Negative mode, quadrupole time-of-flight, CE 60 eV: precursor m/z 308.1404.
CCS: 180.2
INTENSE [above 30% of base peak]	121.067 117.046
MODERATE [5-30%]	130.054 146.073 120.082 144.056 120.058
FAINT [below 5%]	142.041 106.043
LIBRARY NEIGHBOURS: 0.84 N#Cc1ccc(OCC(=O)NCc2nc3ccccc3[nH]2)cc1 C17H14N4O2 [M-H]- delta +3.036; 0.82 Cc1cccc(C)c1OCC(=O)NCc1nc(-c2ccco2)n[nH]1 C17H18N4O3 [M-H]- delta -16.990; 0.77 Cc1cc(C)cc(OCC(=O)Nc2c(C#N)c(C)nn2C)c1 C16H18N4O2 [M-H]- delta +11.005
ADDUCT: [M-H]-
FORMULA: C18H19N3O2
FRAGMENTS: 146.073 C8H8N3-; 130.054 C8H6N2-; 121.067 C8H9O-; 120.082 C8H10N-; 117.046 C7H5N2-
SMILES: Cc1cccc(C)c1OCC(=O)NCc1nc2ccccc2[nH]1
NAME: N-[(1H-1,3-benzodiazol-2-yl)methyl]-2-(2,6-dimethylphenoxy)acetamide
